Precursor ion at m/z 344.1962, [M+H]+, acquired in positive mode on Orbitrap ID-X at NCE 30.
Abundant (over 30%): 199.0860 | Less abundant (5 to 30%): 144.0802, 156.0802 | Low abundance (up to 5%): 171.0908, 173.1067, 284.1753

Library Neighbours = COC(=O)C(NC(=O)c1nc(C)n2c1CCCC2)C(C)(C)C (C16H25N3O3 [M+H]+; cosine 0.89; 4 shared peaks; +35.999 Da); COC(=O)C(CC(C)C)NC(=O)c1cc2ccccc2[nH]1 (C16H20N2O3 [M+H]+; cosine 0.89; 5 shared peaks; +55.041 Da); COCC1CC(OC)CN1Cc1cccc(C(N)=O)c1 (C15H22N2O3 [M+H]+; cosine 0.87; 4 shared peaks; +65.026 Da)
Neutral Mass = 343.1896
Candidate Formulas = C19H25N3O3 (-1.9 ppm), C12H30FN5OS2 (+3.9 ppm), C12H31ClN5O2P (-4.3 ppm); 20 CHNOPSFCl formulas within 5 ppm
Formula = C19H25N3O3
Class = Carboxylic acids and derivatives
Smiles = COC(=O)C(CC(C)C)NC(=O)N1CCc2c([nH]c3ccccc23)C1
